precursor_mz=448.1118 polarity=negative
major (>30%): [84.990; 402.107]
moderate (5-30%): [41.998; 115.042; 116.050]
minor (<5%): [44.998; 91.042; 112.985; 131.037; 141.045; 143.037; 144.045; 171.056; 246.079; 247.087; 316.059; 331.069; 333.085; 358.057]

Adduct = [M+HCOO]-
Formula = C20H16F3N3O3
Groups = amide, lactam, benzene ring, indole, piperazine, trifluoromethyl
Smiles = O(c1ccc(C2C(=O)NCCN2C(=O)c2ccc3cc[nH]c3c2)cc1)C(F)(F)F
Instrument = Orbitrap ID-X
Collision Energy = merged NCE 15/20/60
